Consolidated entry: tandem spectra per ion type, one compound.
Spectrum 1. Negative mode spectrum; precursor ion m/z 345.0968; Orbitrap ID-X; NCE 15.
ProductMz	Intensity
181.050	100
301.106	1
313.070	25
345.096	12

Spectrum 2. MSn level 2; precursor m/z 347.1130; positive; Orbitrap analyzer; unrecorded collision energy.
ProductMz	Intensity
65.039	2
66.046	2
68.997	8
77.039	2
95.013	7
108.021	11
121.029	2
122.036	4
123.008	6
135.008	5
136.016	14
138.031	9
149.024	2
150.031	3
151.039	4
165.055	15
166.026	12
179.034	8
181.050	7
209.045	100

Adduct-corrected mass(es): 346.1041 from 345.0968 as [M-H]-; 346.1057 from 347.1130 as [M+H]+.
1. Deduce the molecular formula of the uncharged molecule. C18H18O7
2. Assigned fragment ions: from the [M-H]- precursor, 313.070 C17H13O6-, 181.050 C9H9O4-
3. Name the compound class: Benzene and substituted derivatives / Benzophenones
4. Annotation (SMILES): O=C(c1c(O)cc(C)cc1OC)c1c(OC)cc(O)cc1C(=O)OC
5. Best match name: Monomethylsulochrin
